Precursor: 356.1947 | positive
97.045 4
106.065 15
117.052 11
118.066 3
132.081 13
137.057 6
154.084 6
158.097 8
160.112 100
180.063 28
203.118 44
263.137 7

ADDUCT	[M+H]+
NEUTRAL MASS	355.1871
CANDIDATE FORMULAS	C18H24F3N3O (+0.8 ppm), C8H22F5N9O (+1.9 ppm), C15H34ClN3S2 (-2.4 ppm), C13H31ClN5O2P (-8.4 ppm); 41 CHNOPSFCl formulas within 10 ppm
FORMULA	C18H24F3N3O
PRECURSOR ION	C18H25F3N3O+
FRAGMENTS	263.137 C12H18F3N2O+, 203.118 C12H15N2O+, 180.063 C7H9F3NO+, 160.112 C11H14N+, 158.097 C11H12N+, 132.081 C9H10N+, 117.052 C6H7F2+, 106.065 C7H8N+
SMILES	O=C(NC1CCN(c2ccccc2)CC1)N1CCCC(C(F)(F)F)C1
INSTRUMENT	Bruker timsTOF Pro 2
COLLISION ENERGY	40 eV
CCS	179.8
